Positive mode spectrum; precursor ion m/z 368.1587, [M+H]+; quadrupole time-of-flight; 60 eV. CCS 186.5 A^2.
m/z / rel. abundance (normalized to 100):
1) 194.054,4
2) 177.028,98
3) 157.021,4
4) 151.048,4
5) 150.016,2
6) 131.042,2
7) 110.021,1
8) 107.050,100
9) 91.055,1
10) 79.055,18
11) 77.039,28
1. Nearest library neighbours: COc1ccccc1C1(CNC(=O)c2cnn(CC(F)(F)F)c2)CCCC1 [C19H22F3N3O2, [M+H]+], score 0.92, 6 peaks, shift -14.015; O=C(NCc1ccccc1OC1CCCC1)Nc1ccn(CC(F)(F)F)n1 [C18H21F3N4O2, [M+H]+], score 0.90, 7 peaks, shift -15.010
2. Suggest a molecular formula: C18H20F3N3O2
3. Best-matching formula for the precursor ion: C18H21F3N3O2+
4. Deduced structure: O=C(NCc1ccccc1OC1CCCC1)c1cnn(CC(F)(F)F)c1
